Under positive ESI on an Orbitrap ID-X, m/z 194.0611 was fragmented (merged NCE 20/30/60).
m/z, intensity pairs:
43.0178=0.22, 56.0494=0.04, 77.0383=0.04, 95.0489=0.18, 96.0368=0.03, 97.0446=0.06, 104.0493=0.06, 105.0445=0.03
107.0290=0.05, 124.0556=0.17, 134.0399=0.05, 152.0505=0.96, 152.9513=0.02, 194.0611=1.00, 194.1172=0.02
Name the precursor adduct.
[M+H-H2O]+
Which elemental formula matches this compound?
C10H10FNO3
Best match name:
3-fluoro-2-(N-methylacetamido)benzoic acid
Molecular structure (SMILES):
CC(=O)N(C)c1c(F)cccc1C(=O)O
